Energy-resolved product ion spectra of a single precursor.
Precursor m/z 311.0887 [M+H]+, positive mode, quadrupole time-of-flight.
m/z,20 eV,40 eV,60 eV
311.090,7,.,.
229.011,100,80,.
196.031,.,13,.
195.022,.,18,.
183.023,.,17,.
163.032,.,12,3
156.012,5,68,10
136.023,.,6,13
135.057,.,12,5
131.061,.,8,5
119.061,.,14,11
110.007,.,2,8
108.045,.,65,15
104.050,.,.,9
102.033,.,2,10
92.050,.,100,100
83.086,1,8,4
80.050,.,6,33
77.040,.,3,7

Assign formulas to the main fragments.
229.011 C8H9N2O2S2+; 196.031 C8H8N2O2S+; 195.022 C8H7N2O2S+; 183.023 C7H7N2O2S+; 163.032 C8H7N2S+; 156.012 C6H6NO2S+; 136.023 C7H6NS+; 119.061 C7H7N2+
Determine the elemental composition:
C14H18N2O2S2
Chemical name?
3-[(cyclohexylsulfanyl)methyl]-2H-1lambda6,2,4-benzothiadiazine-1,1-dione
SMILES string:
O=S1(=O)NC(CSC2CCCCC2)=Nc2ccccc21
